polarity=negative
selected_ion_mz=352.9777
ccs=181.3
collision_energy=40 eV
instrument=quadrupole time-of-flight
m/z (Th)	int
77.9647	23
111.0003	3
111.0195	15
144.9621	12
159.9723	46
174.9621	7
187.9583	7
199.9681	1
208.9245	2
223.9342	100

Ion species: [M-H]-. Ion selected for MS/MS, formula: C11H11Cl2N2O5S-. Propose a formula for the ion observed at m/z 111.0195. C4H3N2O2-. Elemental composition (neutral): C11H12Cl2N2O5S. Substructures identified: ester, amide, methoxy, sulfonamide, benzene ring, aryl chloride. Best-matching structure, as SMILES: COC(=O)CNC(=O)CNS(=O)(=O)c1cccc(Cl)c1Cl. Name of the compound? methyl 2-[2-(2,3-dichlorobenzenesulfonamido)acetamido]acetate.
